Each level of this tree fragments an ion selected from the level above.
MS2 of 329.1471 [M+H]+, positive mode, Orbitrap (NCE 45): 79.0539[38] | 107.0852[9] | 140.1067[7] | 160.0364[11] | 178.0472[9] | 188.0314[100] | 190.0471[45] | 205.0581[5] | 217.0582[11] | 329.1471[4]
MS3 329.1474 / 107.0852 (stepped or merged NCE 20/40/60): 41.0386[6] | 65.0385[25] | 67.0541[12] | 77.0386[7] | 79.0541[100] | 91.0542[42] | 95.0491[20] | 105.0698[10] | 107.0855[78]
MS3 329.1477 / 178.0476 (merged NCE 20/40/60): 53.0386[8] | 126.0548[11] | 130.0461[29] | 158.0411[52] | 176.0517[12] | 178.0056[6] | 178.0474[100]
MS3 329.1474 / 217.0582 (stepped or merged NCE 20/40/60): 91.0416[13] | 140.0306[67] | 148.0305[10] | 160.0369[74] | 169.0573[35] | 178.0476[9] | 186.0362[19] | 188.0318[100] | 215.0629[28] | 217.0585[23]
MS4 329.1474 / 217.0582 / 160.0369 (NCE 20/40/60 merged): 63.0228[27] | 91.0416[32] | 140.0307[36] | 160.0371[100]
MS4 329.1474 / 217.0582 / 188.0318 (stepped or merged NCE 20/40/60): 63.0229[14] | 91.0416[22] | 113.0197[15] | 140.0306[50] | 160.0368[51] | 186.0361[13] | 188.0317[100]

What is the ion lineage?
C16H20F3N2O2+, minus C8H9F3N2O2 gives C8H11+
C16H20F3N2O2+, minus C7H12O gives C9H8F3N2O+, minus C2H3NO gives C7H5F3N+
C16H20F3N2O2+, minus C7H12O gives C9H8F3N2O+, minus CH3N gives C8H5F3NO+
{"formula": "C16H19F3N2O2", "smiles": "Cc1nc(C(F)(F)F)ccc1C(=O)N1CCC(O)C12CCCC2"}
